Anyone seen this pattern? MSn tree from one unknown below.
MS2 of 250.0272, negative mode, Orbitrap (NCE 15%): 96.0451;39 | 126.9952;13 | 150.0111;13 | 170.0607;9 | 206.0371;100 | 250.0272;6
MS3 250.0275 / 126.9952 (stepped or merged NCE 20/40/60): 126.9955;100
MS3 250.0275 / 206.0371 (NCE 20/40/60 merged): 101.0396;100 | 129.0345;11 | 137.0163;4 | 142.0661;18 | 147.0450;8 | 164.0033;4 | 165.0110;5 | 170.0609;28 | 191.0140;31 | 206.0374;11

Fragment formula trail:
C12H9ClNO3-, minus CO2 gives C11H9ClNO-
{"adduct": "[M-H]-", "formula": "C12H10ClNO3", "smiles": "CCc1onc(-c2ccccc2Cl)c1C(=O)O"}
